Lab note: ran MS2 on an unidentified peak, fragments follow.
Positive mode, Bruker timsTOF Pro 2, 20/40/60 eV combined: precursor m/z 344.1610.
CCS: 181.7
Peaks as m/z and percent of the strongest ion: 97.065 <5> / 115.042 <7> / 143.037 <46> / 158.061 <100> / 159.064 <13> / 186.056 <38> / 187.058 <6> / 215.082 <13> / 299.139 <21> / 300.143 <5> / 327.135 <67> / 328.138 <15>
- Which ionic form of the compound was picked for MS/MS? [M+H]+
- Neutral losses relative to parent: H3N (ammonia) to 327.135; CH3NO (formamide (or NH3 + CO)) to 299.139
- What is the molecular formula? C18H21N3O4
- Detected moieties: amide, methoxy, benzene ring, pyridine
- Molecular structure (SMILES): COc1nc(C(=O)NCC2(C(N)=O)CCOCC2)cc2ccccc12
